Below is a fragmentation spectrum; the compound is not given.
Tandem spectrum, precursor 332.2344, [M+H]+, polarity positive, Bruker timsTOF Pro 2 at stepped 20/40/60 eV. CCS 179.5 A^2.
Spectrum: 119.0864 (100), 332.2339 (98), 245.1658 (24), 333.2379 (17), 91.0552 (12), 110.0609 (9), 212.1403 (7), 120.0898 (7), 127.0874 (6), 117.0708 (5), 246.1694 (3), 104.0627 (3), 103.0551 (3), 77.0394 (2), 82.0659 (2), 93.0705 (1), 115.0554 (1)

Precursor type [M+H]+; M(neutral) = 332.2344 - 1.0073 = 331.2271 Da.
Tolerance 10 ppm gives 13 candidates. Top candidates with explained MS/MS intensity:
C12H29N9S +1.4 ppm, 59%
C19H29N3O2 +3.5 ppm, 90%
C12H26FN9O +8.1 ppm, 82%
C24H29N -8.7 ppm, 63%
Final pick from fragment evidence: C19H29N3O2, at +3.5 ppm, RDBE 7.
Candidate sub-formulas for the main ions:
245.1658 C15H21N2O+, loss of morpholine (C4H9NO)
212.1403 C10H18N3O2+, loss of C9H12
127.0874 C6H11N2O+, loss of C13H19NO
119.0864 C9H11+, loss of C10H19N3O2
117.0708 C9H9+, loss of C10H21N3O2
110.0609 C6H8NO+, loss of C13H22N2O
104.0627 C8H8+, loss of C11H22N3O2
91.0552 C7H7+, loss of C12H23N3O2; benzyl/tropylium
Fragment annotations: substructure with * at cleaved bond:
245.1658 *CCN1CC(NCc2cccc(C)c2C)CC1=O
212.1403 *NC1CC(=O)N(CCN2CCOCC2)C1
119.0864 *Cc1cccc(C)c1C
117.0708 *Cc1cccc(C)c1C
Which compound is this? 4-{[(2,3-dimethylphenyl)methyl]amino}-1-[2-(morpholin-4-yl)ethyl]pyrrolidin-2-one, C19H29N3O2, SMILES C(NC1CC(=O)N(CCN2CCOCC2)C1)c1cccc(C)c1C.
